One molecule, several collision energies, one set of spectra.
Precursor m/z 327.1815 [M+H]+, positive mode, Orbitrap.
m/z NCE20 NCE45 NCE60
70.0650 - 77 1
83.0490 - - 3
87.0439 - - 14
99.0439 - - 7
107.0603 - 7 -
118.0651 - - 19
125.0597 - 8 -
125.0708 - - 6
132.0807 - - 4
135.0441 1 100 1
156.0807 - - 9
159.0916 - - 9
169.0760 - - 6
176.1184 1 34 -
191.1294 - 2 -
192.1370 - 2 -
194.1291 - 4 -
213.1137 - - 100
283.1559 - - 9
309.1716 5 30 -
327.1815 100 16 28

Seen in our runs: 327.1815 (C18H23N4O2+) tops the low-energy scan, 213.1137 (C12H13N4+) tops the high-energy scan.
FRAGMENTS	309.1716 C18H21N4O+, 213.1137 C12H13N4+, 87.0439 C4H7O2+, 70.0650 C4H8N+
FORMULA	C18H22N4O2
CLASS	Organoheterocyclic compounds / Azaspirodecane derivatives
SMILES	Cc1cccc(-c2nnc(C)c(N3CCC4(CC3)OCCO4)n2)c1
